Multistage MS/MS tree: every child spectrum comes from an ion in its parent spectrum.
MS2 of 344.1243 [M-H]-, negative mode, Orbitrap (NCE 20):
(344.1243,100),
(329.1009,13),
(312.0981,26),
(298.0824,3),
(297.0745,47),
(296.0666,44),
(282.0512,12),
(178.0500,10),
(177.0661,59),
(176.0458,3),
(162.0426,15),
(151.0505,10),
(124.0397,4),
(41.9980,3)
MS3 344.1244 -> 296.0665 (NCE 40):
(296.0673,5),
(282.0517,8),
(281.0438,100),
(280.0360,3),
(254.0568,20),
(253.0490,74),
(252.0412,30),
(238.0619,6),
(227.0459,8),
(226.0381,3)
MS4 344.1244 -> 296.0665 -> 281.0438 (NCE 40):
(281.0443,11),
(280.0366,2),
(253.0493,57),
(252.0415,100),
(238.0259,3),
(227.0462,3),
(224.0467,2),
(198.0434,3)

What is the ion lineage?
C17H18N3O5- -(C2H8O)-> C15H10N3O4- -(CH3)-> C14H7N3O4-
Question: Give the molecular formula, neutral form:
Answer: C17H19N3O5
Question: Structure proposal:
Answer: COc1cc(OC)c(OC)cc1C=NNC(=O)c1ccc(=O)n(C)c1
